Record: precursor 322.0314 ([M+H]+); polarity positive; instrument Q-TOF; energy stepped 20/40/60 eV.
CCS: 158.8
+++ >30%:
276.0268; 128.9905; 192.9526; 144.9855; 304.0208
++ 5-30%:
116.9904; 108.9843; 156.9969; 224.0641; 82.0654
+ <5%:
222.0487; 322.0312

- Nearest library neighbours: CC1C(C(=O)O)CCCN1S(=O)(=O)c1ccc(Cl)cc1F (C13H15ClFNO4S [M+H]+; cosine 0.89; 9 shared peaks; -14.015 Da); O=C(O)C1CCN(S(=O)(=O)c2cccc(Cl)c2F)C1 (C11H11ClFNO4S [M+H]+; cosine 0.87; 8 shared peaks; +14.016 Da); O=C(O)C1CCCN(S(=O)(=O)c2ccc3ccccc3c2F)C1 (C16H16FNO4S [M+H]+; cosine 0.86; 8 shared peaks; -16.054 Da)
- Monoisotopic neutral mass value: 321.0238
- Possible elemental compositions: C12H13ClFNO4S (+1.1 ppm), C8H14F2NO6PS (-2.0 ppm), C11H12ClNO8 (-3.2 ppm), C7H13F2N3O5S2 (-7.3 ppm), C11H10F3N3OS2 (+7.4 ppm); 83 CHNOPSFCl formulas within 10 ppm
- Empirical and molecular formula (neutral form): C12H13ClFNO4S
- Precursor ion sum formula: C12H14ClFNO4S+
- Assign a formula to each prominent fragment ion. 304.0208 C12H12ClFNO3S+; 276.0268 C11H12ClFNO2S+; 192.9526 C6H3ClFO2S+; 128.9905 C6H3ClF+; 108.9843 C6H2Cl+
- Degrees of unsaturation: 6
- Structure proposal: CC1CN(S(=O)(=O)c2c(F)cccc2Cl)CC1C(=O)O
